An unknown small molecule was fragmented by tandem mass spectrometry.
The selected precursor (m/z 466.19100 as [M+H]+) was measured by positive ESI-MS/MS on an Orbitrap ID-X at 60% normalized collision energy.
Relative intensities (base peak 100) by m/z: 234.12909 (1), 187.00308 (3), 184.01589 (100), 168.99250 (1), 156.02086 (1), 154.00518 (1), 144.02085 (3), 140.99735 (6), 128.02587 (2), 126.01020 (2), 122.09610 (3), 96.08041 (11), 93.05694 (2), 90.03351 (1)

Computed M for [M+H]+: 466.19100 - 1.0073 = 465.1837
Taking C23H29ClFN3O4 from the 110 candidates at 5 ppm (+1.4 ppm error, RDBE 10).
Annotated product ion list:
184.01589 C8H7ClNO2+, loss of C15H23FN2O2
122.09610 C8H12N+, loss of C15H18ClFN2O4
96.08041 C6H10N+, loss of C17H20ClFN2O4
Explained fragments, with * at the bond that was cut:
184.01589 *C(=O)c1cc(Cl)c(N)cc1OC
Identity: cisapride, C23H29ClFN3O4, structure COc1cc(N)c(Cl)cc1C(=O)NC1CCN(CCCOc2ccc(F)cc2)CC1OC.
Class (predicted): Benzenoids > Benzene and substituted derivatives > Benzoic acids and derivatives
